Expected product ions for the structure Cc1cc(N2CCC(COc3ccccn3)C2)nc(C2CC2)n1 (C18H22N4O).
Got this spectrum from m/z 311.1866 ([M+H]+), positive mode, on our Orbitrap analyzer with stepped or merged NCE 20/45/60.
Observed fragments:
+++ (30-100%) | 162.1026, 216.1496, 311.1865
++ (5-30%) | 133.0759, 188.1182
+ (0-5%) | 67.0541, 84.0807, 108.0807
